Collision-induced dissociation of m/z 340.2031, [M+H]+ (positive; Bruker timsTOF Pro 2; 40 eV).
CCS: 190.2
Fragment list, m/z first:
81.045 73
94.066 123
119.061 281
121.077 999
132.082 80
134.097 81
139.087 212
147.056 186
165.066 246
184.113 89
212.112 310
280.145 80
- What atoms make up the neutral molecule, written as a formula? C20H25N3O2
- Which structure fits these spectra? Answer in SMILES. CC(C)n1nccc1C1OCCC1C(=O)Nc1ccc2c(c1)CCC2
